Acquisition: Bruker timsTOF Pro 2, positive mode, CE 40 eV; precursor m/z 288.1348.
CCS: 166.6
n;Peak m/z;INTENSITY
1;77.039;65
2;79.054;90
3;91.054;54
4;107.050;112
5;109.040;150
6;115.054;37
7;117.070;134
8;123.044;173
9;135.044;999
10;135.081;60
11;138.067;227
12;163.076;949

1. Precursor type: [M+H]+
2. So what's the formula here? C15H17N3O3
3. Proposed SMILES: COc1ccnc(NCc2ccc3c(c2)OCCCO3)n1
